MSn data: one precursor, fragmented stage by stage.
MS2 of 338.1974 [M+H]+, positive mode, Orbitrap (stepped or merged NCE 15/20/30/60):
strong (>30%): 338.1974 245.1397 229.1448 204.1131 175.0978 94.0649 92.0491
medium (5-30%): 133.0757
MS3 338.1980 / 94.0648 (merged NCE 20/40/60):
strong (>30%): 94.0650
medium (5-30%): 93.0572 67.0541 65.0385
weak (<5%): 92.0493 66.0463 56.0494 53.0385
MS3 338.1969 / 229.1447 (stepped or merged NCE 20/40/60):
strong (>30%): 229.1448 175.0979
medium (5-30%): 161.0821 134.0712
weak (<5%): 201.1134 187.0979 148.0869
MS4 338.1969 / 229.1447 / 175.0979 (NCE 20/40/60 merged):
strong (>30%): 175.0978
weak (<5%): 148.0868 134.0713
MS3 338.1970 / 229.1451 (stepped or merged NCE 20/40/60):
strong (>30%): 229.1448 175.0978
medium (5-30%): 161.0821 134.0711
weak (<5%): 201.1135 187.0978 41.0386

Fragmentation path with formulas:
C19H24N5O+, minus C13H16N4O gives C6H8N+
C19H24N5O+, minus C6H7NO gives C13H17N4+, minus C4H6 gives C9H11N4+
formula: C19H23N5O
smiles: Cc1cc(C(=O)N2CCN(Cc3cccnc3)CC2)nc(C2CC2)n1
